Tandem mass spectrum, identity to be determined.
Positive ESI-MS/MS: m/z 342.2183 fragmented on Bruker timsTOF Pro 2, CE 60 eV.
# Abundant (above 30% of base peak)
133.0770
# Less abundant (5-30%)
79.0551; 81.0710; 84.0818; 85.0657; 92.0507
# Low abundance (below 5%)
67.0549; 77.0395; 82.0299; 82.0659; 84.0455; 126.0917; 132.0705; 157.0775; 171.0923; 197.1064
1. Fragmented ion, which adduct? [M+H]+
2. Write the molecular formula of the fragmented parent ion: C20H28N3O2+
3. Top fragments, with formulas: 133.0770 C8H9N2+, 92.0507 C6H6N+, 84.0818 C5H10N+
4. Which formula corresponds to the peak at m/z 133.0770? C8H9N2+
5. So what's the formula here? C20H27N3O2
6. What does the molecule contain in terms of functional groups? amide, alcohol, benzene ring, piperidine, imidazole
7. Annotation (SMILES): Cc1nc2ccccc2n1C1CCN(C(=O)CC(C)(O)C2CC2)CC1
